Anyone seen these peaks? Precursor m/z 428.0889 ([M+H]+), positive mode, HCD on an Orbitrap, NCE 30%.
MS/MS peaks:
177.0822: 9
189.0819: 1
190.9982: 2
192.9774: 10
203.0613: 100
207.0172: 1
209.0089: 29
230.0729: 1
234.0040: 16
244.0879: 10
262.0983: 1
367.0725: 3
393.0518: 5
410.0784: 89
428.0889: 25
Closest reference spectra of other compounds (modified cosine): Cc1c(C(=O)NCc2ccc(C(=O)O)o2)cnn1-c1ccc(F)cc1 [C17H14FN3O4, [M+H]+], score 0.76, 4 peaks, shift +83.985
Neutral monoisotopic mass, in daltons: 427.0824
What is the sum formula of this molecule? C21H18FN3O2S2
Parent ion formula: C21H19FN3O2S2+
Identify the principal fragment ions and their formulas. 410.0784 C21H17FN3OS2+; 393.0518 C21H14FN2OS2+; 244.0879 C13H11FN3O+; 234.0040 C11H8NOS2+; 209.0089 C10H9OS2+; 203.0613 C11H8FN2O+; 192.9774 C9H5OS2+; 177.0822 C10H10FN2+
Molecular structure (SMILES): Cn1nc(-c2ccc(F)cc2)cc1C(=O)NCC(O)c1ccc(-c2cccs2)s1
